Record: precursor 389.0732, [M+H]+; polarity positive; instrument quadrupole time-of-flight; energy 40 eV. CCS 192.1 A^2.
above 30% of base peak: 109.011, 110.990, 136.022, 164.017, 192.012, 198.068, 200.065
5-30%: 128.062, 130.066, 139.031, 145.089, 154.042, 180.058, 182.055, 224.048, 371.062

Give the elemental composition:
C19H17ClN2O3S
Tentative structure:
O=C(Cc1coc(-c2cccs2)n1)N1CCOC(c2cccc(Cl)c2)C1
